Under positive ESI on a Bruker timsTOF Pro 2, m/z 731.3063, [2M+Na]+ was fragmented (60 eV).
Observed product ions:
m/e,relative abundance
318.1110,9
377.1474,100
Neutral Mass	354.1580
Formula	C20H22N2O4
Rdbe	11
Groups	amide; alcohol; benzene ring; piperidine
Smiles	NC(=O)CC1(O)CCCN(C(=O)c2cccc(Oc3ccccc3)c2)C1
